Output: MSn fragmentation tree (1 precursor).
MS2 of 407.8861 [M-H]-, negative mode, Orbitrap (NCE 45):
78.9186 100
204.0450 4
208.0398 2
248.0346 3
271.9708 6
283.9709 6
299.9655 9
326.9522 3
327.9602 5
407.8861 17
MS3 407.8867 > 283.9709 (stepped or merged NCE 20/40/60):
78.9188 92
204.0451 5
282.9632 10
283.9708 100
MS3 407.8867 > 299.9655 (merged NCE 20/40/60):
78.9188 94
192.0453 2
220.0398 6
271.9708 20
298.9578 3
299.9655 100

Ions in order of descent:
C15H8Br2NO3- -(CHBrO2)-> C14H7BrNO-
C15H8Br2NO3- -(CHBrO)-> C14H7BrNO2-
{"formula": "C15H9Br2NO3", "smiles": "O=C1Nc2ccc(Br)cc2C1=Cc1cc(O)c(O)c(Br)c1", "name": "LC3-mHTT-IN-AN1"}
